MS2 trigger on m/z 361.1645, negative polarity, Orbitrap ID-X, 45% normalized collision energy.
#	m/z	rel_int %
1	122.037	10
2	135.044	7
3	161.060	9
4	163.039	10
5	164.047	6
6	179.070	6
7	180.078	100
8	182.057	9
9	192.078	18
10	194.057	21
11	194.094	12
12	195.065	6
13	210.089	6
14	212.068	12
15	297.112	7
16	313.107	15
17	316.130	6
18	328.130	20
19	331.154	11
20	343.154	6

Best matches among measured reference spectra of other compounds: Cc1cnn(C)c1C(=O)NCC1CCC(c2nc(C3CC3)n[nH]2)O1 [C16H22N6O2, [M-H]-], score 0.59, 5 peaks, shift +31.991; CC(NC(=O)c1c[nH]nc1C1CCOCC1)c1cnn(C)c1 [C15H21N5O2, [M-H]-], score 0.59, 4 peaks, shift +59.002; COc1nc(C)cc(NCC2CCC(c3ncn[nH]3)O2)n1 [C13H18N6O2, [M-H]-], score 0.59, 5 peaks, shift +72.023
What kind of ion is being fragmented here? [M-H]-
Candidate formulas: C17H18N10 (+0.5 ppm), C20H26O6 (-3.2 ppm), C11H28F2N6OS2 (-4.5 ppm), C16H23ClN8 (-4.5 ppm); 33 CHNOPSFCl formulas within 5 ppm
Neutral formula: C20H26O6
Assign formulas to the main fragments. 328.130 C19H20O5-; 192.078 C11H12O3-; 180.078 C10H12O3-
Translate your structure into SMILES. COc1cc(CC(CO)c2cc(CCCO)cc(OC)c2O)ccc1O
Compound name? Tetrahydrodehydrodiconiferyl alcohol
